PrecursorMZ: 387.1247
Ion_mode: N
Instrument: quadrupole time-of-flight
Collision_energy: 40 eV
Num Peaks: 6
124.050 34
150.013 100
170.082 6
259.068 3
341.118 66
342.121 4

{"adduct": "[M+HCOO]-", "formula": "C16H18N6OS", "smiles": "c1nn(C)cc1C(=O)NCC1CCCN1c1ncnc2sccc12", "name": "1-methyl-N-[(1-{thieno[2,3-d]pyrimidin-4-yl}pyrrolidin-2-yl)methyl]-1H-pyrazole-4-carboxamide"}
